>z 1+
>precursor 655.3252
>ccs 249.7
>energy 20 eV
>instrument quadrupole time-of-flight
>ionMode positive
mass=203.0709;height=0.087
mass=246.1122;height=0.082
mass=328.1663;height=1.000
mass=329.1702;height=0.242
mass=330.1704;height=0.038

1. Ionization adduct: [2M+H]+
2. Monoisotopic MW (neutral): 327.1583
3. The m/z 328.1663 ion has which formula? C18H22N3O3+
4. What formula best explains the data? C18H21N3O3
5. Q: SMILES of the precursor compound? CCOc1cccc2c1OCC(C(=O)N(C)Cc1cnn(C)c1)=C2
